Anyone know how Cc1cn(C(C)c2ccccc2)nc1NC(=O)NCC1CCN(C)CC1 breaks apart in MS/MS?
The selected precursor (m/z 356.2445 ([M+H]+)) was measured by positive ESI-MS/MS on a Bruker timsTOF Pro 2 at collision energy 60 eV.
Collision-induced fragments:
HIGH, >30%: 105.0704 [C8H9+]
MID, 5-30%: 77.0391 [C6H5+]; 79.0545 [C6H7+]; 98.0718 [C4H8N3+]; 103.0546 [C8H7+]; 112.1125 [C7H14N+]; 124.0511 [C5H6N3O+]; 155.1186 [C8H15N2O+]
Ion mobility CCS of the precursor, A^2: 192.4
